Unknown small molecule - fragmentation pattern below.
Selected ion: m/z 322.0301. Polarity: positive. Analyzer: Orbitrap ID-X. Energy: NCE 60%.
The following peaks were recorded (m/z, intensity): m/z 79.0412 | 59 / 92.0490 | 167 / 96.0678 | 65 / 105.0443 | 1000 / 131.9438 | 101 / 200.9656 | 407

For [M+H]+ the neutral molecule weighs 322.0301 - 1.0073 = 321.0228.
The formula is C12H12BrN5O (+0.9 ppm, RDBE 9).
Main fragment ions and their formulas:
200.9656 C6H6BrN2O+, loss of C6H7N3
105.0443 C6H5N2+, loss of C6H8BrN3O
96.0678 C5H8N2+, loss of C7H5BrN3O
79.0412 C5H5N+, loss of C7H8BrN4O
Likely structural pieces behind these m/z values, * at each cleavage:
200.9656 *C(=O)c1c(Br)c(C)nn1C
105.0443 *N=Cc1cccnc1
96.0678 *c1c(C)nn(C)c1*
79.0412 *c1cccnc1
With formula C12H12BrN5O, the structure that explains the spectrum is Cc1nn(C)c(C(=O)NN=Cc2cccnc2)c1Br.
